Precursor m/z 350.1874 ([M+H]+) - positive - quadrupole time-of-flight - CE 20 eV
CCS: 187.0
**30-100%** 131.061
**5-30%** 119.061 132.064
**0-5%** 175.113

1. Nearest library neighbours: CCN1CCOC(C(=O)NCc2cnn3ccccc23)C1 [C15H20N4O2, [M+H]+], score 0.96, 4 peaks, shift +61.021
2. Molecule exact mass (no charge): 349.1790
3. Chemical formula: C21H23N3O2
4. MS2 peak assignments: 131.061 C8H7N2+; 119.061 C7H7N2+
5. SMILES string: Cc1ccc(C2(C(=O)NCc3cnn4ccccc34)CCOCC2)cc1
